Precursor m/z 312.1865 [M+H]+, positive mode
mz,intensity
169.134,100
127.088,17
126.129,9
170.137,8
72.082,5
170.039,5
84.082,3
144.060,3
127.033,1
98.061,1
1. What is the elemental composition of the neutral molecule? C14H25N5OS
2. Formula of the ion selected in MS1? C14H26N5OS+
3. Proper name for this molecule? 3-[5-(propan-2-yl)-1,3,4-thiadiazol-2-yl]-1-[2-(pyrrolidin-1-yl)butyl]urea
4. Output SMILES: CCC(CNC(=O)Nc1nnc(C(C)C)s1)N1CCCC1
5. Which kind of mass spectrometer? Bruker timsTOF Pro 2
6. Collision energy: 40 eV
7. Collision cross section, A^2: 178.2
